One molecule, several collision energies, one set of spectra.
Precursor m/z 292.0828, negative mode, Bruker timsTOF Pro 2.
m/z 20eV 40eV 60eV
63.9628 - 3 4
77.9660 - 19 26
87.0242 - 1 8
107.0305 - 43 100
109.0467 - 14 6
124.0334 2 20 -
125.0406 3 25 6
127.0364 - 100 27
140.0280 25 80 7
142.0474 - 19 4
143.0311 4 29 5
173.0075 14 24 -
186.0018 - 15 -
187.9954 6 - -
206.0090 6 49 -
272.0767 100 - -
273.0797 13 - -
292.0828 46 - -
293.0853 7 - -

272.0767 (C12H15FNO3S-) dominates at low energy and 107.0305 (C7H4F-) at high energy.
1. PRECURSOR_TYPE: [M-H]-
2. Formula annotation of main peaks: 272.0767 C12H15FNO3S-; 206.0090 C7H6F2NO2S-; 173.0075 C7H6FO2S-; 127.0364 C7H5F2-; 107.0305 C7H4F-; 77.9660 NO2S-
3. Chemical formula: C12H17F2NO3S
4. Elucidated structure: Cc1cc(F)c(S(=O)(=O)NC(CO)C(C)C)cc1F
